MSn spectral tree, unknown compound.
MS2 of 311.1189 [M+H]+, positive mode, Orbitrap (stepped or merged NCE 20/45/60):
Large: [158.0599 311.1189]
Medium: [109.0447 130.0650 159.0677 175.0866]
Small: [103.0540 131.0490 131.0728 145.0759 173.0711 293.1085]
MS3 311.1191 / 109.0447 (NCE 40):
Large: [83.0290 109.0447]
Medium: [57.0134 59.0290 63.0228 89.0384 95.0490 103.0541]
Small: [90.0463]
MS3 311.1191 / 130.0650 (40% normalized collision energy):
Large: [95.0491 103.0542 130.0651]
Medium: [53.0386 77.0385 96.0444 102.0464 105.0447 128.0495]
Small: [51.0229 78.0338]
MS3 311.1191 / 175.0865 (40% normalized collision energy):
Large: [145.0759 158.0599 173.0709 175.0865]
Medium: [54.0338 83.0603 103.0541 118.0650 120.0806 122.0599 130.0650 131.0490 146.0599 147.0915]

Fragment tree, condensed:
C18H16FN2O2+, minus C11H10N2O2 gives C7H6F+
C18H16FN2O2+, minus C9H8FNO2 gives C9H8N+
C18H16FN2O2+, minus C8H5FO gives C10H11N2O+
What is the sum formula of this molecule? C18H15FN2O2
Connectivity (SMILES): O=C(Cc1ccc(F)cc1)NCc1ccc(-c2ccoc2)nc1
